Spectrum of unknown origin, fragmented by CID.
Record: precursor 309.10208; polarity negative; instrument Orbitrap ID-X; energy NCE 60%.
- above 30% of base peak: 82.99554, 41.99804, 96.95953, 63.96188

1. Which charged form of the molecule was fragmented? [M-H]-
2. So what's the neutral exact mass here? 310.1100
3. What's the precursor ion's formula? C13H17N4O3S-
4. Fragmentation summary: 82.99554 C4H3S-, 41.99804 CNO-
5. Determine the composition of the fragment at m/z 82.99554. C4H3S-
6. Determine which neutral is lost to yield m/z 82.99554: C9H14N4O3
7. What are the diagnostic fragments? 41.99804 = cyanate
8. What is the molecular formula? C13H18N4O3S
9. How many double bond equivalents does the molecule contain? 7
10. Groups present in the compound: amide; tertiary amine; urea; piperazine; thiophene
11. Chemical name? {3-[4-(thiophene-3-carbonyl)piperazin-1-yl]propanoyl}urea
12. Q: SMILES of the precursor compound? C1CN(CCC(=O)NC(N)=O)CCN1C(=O)c1ccsc1
